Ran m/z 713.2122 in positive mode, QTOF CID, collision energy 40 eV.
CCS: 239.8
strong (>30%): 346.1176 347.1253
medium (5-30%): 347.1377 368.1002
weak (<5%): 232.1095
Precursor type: [2M+Na]+. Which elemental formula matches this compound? C20H15N3O3. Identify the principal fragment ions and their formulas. 368.1002 C20H15N3NaO3+. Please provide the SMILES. N#Cc1ccc(Oc2cccc(NC(=O)c3ncoc3C3CC3)c2)cc1. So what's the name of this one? N-[3-(4-cyanophenoxy)phenyl]-5-cyclopropyl-1,3-oxazole-4-carboxamide.
